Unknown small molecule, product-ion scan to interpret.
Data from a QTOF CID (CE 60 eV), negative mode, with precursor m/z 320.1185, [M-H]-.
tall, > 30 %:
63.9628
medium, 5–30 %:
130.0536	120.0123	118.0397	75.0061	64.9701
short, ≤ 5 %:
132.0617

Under [M-H]-, neutral M equals 320.1185 + 1.0073 = 321.1258 Da.
Mass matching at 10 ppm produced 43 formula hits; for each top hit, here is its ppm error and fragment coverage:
C14H19N5O2S -0.5 ppm, 100%
C11H20FN5O3S -4.1 ppm, 100%
C12H24N3O3PS -5.7 ppm, 100%
C13H24ClN3O2S -6.2 ppm, 90%
C8H21F2N5O4S -7.6 ppm, 90%
Equal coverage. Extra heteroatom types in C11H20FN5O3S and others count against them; C14H19N5O2S stands (-0.5 ppm, RDBE 8).
The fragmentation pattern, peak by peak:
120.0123 C3H6NO2S-, loss of C11H12N4
118.0397 C6H4N3-, loss of C8H14N2O2S
64.9701 HO2S-, loss of C14H17N5
63.9628 O2S-, loss of C14H18N5
Structural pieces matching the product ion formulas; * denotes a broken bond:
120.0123 *S(=O)(=O)NC1CC1
118.0397 *c1cnc2cnccn12
Top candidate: N-cyclopropyl-1-({imidazo[1,2-a]pyrazin-3-yl}methyl)pyrrolidine-3-sulfonamide, C14H19N5O2S, SMILES O=S(=O)(NC1CC1)C1CCN(Cc2cnc3cnccn23)C1
